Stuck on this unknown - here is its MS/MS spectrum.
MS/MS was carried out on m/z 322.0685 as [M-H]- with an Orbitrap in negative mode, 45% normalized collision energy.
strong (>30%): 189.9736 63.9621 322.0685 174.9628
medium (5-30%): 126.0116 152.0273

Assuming [M-H]-, subtracting the adduct gives 322.0685 + 1.0073 = 323.0758 Da for the neutral.
Of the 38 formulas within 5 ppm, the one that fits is C16H18ClNO2S (+3.4 ppm, RDBE 8).
Interpretation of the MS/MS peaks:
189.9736 C6H5ClNO2S-, loss of C10H12
174.9628 C6H4ClO2S-, loss of C10H13N
63.9621 O2S-, loss of C16H17ClN
Matched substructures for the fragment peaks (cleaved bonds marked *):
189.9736 *NS(=O)(=O)c1ccc(Cl)cc1
174.9628 *S(=O)(=O)c1ccc(Cl)cc1
Result: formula C16H18ClNO2S, SMILES CC(CCc1ccccc1)NS(=O)(=O)c1ccc(Cl)cc1
